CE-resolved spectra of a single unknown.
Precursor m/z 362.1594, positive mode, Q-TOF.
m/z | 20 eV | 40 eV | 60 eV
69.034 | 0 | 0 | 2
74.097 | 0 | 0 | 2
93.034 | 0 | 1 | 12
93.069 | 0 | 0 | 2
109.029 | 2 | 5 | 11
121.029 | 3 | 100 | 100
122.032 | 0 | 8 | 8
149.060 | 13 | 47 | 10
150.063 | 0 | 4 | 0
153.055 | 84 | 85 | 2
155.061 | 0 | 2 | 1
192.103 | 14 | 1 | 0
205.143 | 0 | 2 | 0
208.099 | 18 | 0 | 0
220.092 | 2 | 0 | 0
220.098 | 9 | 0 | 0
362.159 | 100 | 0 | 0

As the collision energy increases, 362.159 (C18H21N5NaO2+) gives way to 121.029 (C7H5O2+) as the dominant ion.
- How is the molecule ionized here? [M+Na]+
- Formula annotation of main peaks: 153.055 C9H8NNa+; 149.060 C9H9O2+; 121.029 C7H5O2+; 93.034 C6H5O+
- What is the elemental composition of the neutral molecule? C18H21N5O2
- Elucidated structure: COc1ccc(CNc2cncc(-n3nc(C)cc3C)n2)c(OC)c1
